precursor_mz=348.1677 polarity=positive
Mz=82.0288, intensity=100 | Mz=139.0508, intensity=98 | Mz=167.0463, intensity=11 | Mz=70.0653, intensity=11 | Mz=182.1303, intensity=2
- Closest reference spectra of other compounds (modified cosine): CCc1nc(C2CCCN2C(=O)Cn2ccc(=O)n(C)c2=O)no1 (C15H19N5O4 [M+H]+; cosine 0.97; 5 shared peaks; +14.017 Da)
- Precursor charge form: [M+H]+
- Neutral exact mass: 347.1594
- Suggest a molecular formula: C16H21N5O4
- Main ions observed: 167.0463 C7H7N2O3+, 139.0508 C6H7N2O2+, 82.0288 C4H4NO+
- Key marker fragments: 70.0653 = pyrrolinium (proline/pyrrolidine immonium)
- Deduced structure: CC(C)c1nc(C2CCCN2C(=O)Cn2ccc(=O)n(C)c2=O)no1
- Which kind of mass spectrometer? Bruker timsTOF Pro 2
- Which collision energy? 40 eV
- CCS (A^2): 176.6
